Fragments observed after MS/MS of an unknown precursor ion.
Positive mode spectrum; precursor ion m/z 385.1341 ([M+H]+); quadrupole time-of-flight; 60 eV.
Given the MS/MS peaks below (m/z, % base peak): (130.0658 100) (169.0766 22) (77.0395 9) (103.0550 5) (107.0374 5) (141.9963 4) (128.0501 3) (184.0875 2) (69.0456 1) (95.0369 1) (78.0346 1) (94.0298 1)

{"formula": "C19H20N4O3S", "smiles": "CCOc1ccc(S(=O)(=O)N2CC(n3ccnc3)Cc3ccccc32)cn1"}
